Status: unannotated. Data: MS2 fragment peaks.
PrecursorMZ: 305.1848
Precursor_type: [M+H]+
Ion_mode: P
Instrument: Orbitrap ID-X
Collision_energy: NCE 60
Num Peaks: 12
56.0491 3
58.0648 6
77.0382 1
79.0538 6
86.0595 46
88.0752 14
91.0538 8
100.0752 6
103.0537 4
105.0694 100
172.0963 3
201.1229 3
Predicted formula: C17H24N2O3
Enter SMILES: CC(c1ccccc1)N1CCOC(C(=O)N2CCOCC2)C1
